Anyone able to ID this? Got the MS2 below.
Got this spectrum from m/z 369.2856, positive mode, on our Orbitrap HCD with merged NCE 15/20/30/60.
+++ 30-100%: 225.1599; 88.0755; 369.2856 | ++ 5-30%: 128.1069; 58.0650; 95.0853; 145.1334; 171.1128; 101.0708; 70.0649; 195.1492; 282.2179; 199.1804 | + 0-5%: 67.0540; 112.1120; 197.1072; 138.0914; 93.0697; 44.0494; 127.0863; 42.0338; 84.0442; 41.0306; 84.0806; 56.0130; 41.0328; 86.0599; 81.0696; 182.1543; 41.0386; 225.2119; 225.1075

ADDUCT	[M+H]+
PRECURSOR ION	C19H37N4O3+
FRAGMENTS	225.1599 C12H21N2O2+, 128.1069 C7H14NO+, 88.0755 C4H10NO+
FORMULA	C19H36N4O3
RDBE	4
SMILES	CC(CNC(=O)NCC1(N2CCOCC2)CCCCC1)N1CCOCC1
